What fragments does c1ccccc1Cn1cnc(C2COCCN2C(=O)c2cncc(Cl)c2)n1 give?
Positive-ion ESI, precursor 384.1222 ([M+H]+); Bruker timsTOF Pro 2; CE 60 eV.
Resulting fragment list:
strong (>30%): 91.0547 111.9953
medium (5-30%): 139.9904
weak (<5%): 65.0397 76.0193 183.0326
Ion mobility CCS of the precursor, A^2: 195.3
